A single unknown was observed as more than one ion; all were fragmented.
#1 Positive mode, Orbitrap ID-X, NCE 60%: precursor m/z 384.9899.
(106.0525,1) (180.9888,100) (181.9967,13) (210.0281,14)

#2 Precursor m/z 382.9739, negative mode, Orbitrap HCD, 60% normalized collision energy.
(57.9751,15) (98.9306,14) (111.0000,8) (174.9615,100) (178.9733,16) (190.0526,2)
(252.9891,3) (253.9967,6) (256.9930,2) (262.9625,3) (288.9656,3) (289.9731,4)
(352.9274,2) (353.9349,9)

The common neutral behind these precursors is 383.9826 from 384.9899 as [M+H]+; 383.9812 from 382.9739 as [M-H]-.
FORMULA	C15H13ClN2O2S3
FRAGMENTS	from the [M+H]+ precursor, 210.0281 C9H10N2S2+; 181.9967 C7H6N2S2+; 180.9888 C7H5N2S2+
SMILES	CCSc1nc2ccc(NS(=O)(=O)c3ccccc3Cl)cc2s1
NAME	2-CHLORO-N-[2-(ETHYLSULFANYL)-1,3-BENZOTHIAZOL-6-YL]BENZENE-1-SULFONAMIDE
